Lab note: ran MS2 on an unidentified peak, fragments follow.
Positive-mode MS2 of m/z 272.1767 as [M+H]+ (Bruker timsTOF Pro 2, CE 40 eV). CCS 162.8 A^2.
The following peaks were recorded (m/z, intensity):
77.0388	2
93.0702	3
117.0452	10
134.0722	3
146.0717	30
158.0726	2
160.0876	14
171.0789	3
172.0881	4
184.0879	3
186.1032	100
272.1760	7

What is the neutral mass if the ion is [M+H]+? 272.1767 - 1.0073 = 271.1694 Da.
Searched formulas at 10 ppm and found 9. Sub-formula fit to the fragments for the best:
C13H22FN3O2 -0.7 ppm, 76%
C14H26NO2P -2.6 ppm, 98%
C15H26ClNO -3.2 ppm, 97%
C16H21N3O +3.5 ppm, 100%
Fragment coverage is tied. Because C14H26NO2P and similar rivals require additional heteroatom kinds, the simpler C16H21N3O is chosen (+3.5 ppm; RDBE 8).
Consistent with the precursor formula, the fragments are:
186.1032 C11H12N3+, loss of C5H10O
172.0881 C10H10N3+, loss of C6H12O
160.0876 C9H10N3+, loss of C7H12O
146.0717 C8H8N3+, loss of C8H14O
134.0722 C7H8N3+, loss of C9H14O
117.0452 C7H5N2+, loss of C9H17NO
Each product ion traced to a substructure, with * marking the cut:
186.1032 *C1CCCN1c1ccc(C#N)c(C)n1
160.0876 *CCN(*)c1ccc(C#N)c(C)n1
146.0717 *CN(*)c1ccc(C#N)c(C)n1
134.0722 *N(*)c1ccc(C#N)c(C)n1
Note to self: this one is Cc1nc(N2CCCC2C2CCCOC2)ccc1C#N, C16H21N3O.
